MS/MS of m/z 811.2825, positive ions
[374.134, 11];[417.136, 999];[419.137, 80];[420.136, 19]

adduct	[2M+Na]+
formula	C21H22N4O2S
instrument	Bruker timsTOF Pro 2
collision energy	40 eV
ccs	281.0
